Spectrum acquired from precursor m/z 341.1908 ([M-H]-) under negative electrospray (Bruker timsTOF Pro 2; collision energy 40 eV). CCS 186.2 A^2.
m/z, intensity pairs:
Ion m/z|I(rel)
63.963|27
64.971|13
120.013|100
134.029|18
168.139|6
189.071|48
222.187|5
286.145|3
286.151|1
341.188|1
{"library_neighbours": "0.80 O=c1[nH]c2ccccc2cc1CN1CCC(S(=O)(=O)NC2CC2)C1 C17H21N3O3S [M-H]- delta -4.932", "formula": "C17H30N2O3S", "smiles": "CC1(C)CCCC(CC(=O)N2CCC(S(=O)(=O)NC3CC3)C2)C1"}
